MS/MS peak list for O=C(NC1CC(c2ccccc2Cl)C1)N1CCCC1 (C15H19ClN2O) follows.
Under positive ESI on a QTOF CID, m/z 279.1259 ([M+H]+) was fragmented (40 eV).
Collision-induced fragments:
Tall (30-100%): 125.0160 [C7H6Cl+] 129.0707 [C10H9+] 130.0783 [C10H10+]
Medium (5-30%): 98.0609 [C5H8NO+] 115.0551 [C9H7+] 127.0549 [C10H7+] 128.0631 [C10H8+] 165.0473 [C10H10Cl+]
